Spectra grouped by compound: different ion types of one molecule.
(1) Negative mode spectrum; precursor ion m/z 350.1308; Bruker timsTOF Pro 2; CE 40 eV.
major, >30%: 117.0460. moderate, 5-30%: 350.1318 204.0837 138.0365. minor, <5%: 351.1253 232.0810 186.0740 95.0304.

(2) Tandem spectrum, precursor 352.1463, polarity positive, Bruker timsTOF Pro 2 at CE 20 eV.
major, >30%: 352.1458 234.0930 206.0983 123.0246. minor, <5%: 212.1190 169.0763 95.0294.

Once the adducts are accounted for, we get 351.1381 from 350.1308 as [M-H]-, 351.1390 from 352.1463 as [M+H]+.
Formula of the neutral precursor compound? C20H18FN3O2. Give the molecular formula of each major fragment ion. from the [M-H]- precursor, 204.0837 C12H11FNO-, 138.0365 C7H5FNO-, 117.0460 C7H5N2-, 95.0304 C6H4F-. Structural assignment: N#Cc1ccc(NC(=O)C2CCN(C(=O)c3ccc(F)cc3)CC2)cc1. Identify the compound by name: N-(4-cyanophenyl)-1-(4-fluorobenzoyl)piperidine-4-carboxamide.
